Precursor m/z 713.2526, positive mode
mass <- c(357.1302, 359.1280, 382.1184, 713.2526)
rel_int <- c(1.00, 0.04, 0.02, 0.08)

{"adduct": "[2M+H]+", "formula": "C16H24N2O3S2", "precursor_ion": "C32H49N4O6S4+", "instrument": "Bruker timsTOF Pro 2", "collision_energy": "20 eV", "ccs": "252.3"}
